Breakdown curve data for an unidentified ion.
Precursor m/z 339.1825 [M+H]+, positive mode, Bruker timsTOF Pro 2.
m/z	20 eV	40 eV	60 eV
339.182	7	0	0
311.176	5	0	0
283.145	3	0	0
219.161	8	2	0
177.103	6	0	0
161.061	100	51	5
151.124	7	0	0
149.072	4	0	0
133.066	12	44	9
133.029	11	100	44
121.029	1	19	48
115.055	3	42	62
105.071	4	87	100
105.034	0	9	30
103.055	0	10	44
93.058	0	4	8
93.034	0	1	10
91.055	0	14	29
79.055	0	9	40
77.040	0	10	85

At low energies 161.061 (C10H9O2+) dominates the spectrum; 105.071 (C8H9+) does so at high energies.
Major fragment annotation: 161.061 C10H9O2+; 133.066 C9H9O+; 133.029 C8H5O2+; 121.029 C7H5O2+; 115.055 C9H7+; 105.071 C8H9+; 105.034 C7H5O+; 103.055 C8H7+. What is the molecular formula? C19H22N4O2. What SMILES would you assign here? C=CCOc1ccccc1C(=O)N1CCC(n2cc(C3CC3)nn2)C1.
